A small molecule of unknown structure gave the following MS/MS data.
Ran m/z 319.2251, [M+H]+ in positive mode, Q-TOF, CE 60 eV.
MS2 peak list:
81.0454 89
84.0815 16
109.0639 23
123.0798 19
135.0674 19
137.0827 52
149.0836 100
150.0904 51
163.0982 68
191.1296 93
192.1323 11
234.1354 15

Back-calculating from [M+H]+, 319.2251 - 1.0073 yields a neutral mass of 318.2178 Da.
Even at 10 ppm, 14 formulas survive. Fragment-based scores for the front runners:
C13H27FN6O2 -0.4 ppm, 44%
C14H31N4O2P -2.0 ppm, 44%
C16H26N6O +3.2 ppm, 98%
C16H26N6O (+3.2 ppm, RDBE 7) gives the best fit to the product ions.
Consistent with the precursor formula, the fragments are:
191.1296 C10H15N4+, loss of C6H12N2O
163.0982 C8H11N4+, loss of C8H16N2O
150.0904 C9H12NO+, loss of C7H15N5
149.0836 C7H9N4+, loss of C9H18N2O
137.0827 C6H9N4+, loss of C10H18N2O
135.0674 C6H7N4+, loss of C10H20N2O
81.0454 C4H5N2+, loss of C12H22N4O
Annotated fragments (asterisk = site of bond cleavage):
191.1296 *CC1CCCN1c1cc(NC)ncn1
149.0836 *CCN(*)c1cc(NC)ncn1
137.0827 *CN(*)c1cc(NC)ncn1
135.0674 *CN(*)c1cc(NC)ncn1
So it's C1CCC(CNC(=O)NCC=C(C)C)N1c1cc(NC)ncn1, which fits C16H26N6O.
